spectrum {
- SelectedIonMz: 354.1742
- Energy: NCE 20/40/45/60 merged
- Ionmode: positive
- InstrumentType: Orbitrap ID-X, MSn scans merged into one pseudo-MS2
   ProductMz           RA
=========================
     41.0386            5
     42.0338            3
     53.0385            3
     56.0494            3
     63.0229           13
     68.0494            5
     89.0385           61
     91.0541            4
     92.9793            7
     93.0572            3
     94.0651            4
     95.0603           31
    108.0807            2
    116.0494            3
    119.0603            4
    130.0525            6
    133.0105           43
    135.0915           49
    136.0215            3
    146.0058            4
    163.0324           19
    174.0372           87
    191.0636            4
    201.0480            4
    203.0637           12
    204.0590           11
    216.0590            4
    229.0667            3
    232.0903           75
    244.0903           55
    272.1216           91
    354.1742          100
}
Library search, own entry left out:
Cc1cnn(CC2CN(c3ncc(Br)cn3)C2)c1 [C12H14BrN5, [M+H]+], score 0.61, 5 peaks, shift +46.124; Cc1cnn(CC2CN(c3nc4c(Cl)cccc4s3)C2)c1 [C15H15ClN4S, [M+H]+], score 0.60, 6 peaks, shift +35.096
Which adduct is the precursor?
[M+H]+
Which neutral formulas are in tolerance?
C19H23N5S (-1.4 ppm), C13H22F3N5O3 (-1.6 ppm), C18H27NO4S (+2.4 ppm), C16H29F2NOS2 (+3.0 ppm), C19H20FN5O (+4.9 ppm); 24 CHNOPSFCl formulas within 5 ppm
Identify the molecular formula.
C19H23N5S
What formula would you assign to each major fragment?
272.1216 C15H18N3S+, 244.0903 C13H14N3S+, 232.0903 C12H14N3S+, 203.0637 C11H11N2S+, 174.0372 C10H8NS+, 163.0324 C8H7N2S+, 135.0915 C8H11N2+, 95.0603 C5H7N2+
Functional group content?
thiophene, pyrazole, pyrimidine
Suggested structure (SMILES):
Cc1cnn(CC2CN(c3nc(C)nc4sc5c(c34)CCCC5)C2)c1
